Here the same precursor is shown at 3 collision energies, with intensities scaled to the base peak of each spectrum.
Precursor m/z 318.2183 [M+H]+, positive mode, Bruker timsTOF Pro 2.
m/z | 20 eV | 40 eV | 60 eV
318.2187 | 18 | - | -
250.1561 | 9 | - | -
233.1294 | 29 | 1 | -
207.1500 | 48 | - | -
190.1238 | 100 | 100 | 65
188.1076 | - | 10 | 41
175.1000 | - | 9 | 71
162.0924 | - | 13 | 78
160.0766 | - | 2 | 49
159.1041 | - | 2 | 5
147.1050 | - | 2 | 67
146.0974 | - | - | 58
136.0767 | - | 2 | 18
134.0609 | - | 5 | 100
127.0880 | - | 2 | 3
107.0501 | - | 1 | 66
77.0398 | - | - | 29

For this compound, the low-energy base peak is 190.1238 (C12H16NO+) and the high-energy base peak is 134.0609 (C8H8NO+).
1. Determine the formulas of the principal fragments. 233.1294 C13H17N2O2+; 207.1500 C12H19N2O+; 190.1238 C12H16NO+; 188.1076 C12H14NO+; 175.1000 C11H13NO+; 162.0924 C10H12NO+; 160.0766 C10H10NO+; 147.1050 C10H13N+
2. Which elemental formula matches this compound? C18H27N3O2
3. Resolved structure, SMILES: c1(OC)cccc(N2CCCC(NC(=O)NC(C)(C)C=C)C2)c1
4. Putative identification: 1-[1-(3-methoxyphenyl)piperidin-3-yl]-3-(2-methylbut-3-en-2-yl)urea
